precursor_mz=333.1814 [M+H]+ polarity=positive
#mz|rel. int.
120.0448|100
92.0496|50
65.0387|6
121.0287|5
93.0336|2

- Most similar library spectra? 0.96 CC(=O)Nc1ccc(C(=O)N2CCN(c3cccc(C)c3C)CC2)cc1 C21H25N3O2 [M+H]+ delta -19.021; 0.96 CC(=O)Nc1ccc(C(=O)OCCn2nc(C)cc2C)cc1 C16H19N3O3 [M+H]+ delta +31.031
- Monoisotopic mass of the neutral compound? 332.1736
- what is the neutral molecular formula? C18H24N2O4
- Groups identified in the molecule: ester, amide, benzene ring, piperidine
- Which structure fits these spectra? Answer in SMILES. CCC1CCCCN1C(=O)COC(=O)c1ccc(NC(C)=O)cc1
- Which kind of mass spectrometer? Bruker timsTOF Pro 2
- Collision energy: 60 eV
- CCS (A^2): 186.4
